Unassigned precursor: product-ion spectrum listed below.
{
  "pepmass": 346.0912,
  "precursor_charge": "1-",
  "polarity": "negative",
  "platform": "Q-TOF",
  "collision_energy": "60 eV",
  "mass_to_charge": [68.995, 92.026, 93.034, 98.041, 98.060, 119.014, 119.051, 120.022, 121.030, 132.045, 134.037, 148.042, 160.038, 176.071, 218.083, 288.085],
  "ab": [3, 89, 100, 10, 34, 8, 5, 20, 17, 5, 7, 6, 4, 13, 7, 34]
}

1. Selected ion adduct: [M-H]-
2. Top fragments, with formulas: 288.085 C13H13F3NO3-, 120.022 C7H4O2-, 98.060 C5H8NO-, 93.034 C6H5O-, 92.026 C6H4O-
3. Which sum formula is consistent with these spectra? C15H16F3NO5
4. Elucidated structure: N1(C(=O)c2ccc(OCC(=O)O)cc2)CCOC(C)(C(F)(F)F)C1
